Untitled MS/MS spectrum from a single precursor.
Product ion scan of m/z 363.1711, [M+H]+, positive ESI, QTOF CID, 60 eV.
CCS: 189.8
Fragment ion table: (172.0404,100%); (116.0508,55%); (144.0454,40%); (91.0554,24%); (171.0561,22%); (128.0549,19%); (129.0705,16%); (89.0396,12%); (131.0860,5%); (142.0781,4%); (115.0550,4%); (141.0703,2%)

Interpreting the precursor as [M+H]+ gives M = 363.1711 - 1.0073, i.e. 362.1638 Da.
Candidates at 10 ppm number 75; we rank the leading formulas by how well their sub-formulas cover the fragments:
C15H22N8OS +0.3 ppm, 94%
C19H23FN2O4 -1.0 ppm, 94%
C22H22N2O3 +2.2 ppm, 94%
C17H23ClN6O +4.5 ppm, 94%
C16H23N6O2P +5.0 ppm, 94%
Rather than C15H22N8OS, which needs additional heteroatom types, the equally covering C22H22N2O3 is selected (+2.2 ppm, RDBE 13).
Top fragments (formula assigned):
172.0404 C10H6NO2+, loss of C12H17NO
171.0561 C10H7N2O+, loss of C12H16O2
144.0454 C9H6NO+, loss of C13H17NO2
116.0508 C8H6N+, loss of C14H17NO3
91.0554 C7H7+, loss of C15H16N2O3
Substructures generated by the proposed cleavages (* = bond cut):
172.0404 *C(=O)c1c[nH]c2ccccc2c1=O
144.0454 *c1c[nH]c2ccccc2c1=O
Verdict: O=C(NCC1(c2ccccc2)CCOCC1)c1c[nH]c2ccccc2c1=O (formula C22H22N2O3).
